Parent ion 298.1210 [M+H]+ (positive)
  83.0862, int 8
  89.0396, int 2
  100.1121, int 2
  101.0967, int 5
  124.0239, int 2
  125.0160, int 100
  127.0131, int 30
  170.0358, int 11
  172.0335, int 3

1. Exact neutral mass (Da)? 297.1132
2. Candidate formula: C15H20ClNO3
3. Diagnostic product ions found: 125.0160 = chlorobenzyl
4. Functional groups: carboxylic acid, amide, benzene ring, aryl chloride
5. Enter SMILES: CC(C)(NC(=O)Cc1cccc(Cl)c1)C(C)(C)C(=O)O
6. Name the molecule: 3-[2-(3-chlorophenyl)acetamido]-2,2,3-trimethylbutanoic acid
7. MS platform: Bruker timsTOF Pro 2
8. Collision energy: 40 eV
9. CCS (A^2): 165.5
